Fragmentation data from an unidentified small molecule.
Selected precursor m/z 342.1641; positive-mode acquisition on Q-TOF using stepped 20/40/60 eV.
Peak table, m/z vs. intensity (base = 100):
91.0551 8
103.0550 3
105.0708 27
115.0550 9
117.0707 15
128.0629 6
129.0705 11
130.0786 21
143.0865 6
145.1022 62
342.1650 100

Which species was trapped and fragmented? [M+H]+. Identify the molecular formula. C19H23N3OS. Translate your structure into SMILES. CCc1nnsc1C(=O)N(C1CC1)C1CC(c2ccccc2C)C1. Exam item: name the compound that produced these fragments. N-cyclopropyl-4-ethyl-N-[3-(2-methylphenyl)cyclobutyl]-1,2,3-thiadiazole-5-carboxamide.
